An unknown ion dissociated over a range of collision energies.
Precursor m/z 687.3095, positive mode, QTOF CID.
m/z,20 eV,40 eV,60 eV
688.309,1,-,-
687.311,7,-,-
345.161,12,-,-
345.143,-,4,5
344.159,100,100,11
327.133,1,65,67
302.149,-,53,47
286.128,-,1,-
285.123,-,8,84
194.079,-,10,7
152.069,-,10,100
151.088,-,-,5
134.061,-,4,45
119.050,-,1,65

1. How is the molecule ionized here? [2M+H]+
2. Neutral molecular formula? C16H20F3N3O2
3. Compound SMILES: CC(=O)N1CC(NCc2cccc(C(N)=O)c2)CCC1C(F)(F)F
4. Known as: 3-({[1-acetyl-6-(trifluoromethyl)piperidin-3-yl]amino}methyl)benzamide
